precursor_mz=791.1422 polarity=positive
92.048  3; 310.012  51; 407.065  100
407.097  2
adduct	[2M+Na]+
neutral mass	384.0755
formula	C17H15F3N2O3S
smiles	C1CCC(C(=O)O)N1C(=O)Cc1csc(-c2cccc(C(F)(F)F)c2)n1
instrument	Bruker timsTOF Pro 2
collision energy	60 eV
ccs	242.1
